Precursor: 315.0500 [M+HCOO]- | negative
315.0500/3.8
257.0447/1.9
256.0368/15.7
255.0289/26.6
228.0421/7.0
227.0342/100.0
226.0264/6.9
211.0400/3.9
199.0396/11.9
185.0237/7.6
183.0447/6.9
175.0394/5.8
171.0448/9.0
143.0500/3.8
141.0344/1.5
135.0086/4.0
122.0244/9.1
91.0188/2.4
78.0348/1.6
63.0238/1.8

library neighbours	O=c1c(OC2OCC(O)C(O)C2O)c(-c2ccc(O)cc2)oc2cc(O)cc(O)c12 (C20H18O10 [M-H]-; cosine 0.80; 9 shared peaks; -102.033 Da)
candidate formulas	C7H11F5O5 (-3.2 ppm), C15H10O5 (-3.8 ppm), C9H15ClO7 (+4.3 ppm); 19 CHNOPSFCl formulas within 5 ppm
formula	C15H10O5
fragments	256.0368 C14H8O5-, 255.0289 C14H7O5-, 228.0421 C13H8O4-, 227.0342 C13H7O4-, 199.0396 C12H7O3-
class	Anthracenes / Anthraquinones
groups	ketone, phenol, benzene ring
name	emodin
smiles	Cc1cc(O)c2c(c1)C(=O)c1cc(O)cc(O)c1C2=O
reported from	Senna alata, Cassia javanica, Senna sophera, Cassia fastuosa and 124 more
instrument	Orbitrap ID-X, MSn scans merged into one pseudo-MS2
collision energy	NCE 20/30/40/60 merged
